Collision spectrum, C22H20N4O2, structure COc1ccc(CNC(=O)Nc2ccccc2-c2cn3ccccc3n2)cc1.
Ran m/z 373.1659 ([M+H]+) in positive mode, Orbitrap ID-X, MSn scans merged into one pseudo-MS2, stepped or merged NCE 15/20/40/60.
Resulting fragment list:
strong (>30%): 210.1027 [C13H12N3+] 236.0819 [C14H10N3O+]
medium (5-30%): 78.0338 96.0443 106.0651 [C7H8N+] 132.0443 [C8H6NO+] 218.0714 [C14H8N3+]
weak (<5%): 79.0416 89.0385 [C7H5+] 121.0648 [C8H9O+] 181.0760 191.0603 [C13H7N2+] 192.0681 [C13H8N2+] 207.0791 [C13H9N3+] 208.0870 [C13H10N3+] 217.0635
